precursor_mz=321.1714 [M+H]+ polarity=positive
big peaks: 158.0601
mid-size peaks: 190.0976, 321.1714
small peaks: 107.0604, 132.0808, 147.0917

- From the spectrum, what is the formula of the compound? C19H20N4O
- Predicted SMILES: Cn1c(C(=O)NC2CCN(c3ccccn3)C2)cc2ccccc21
- MS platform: Orbitrap ID-X
- Which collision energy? NCE 30%
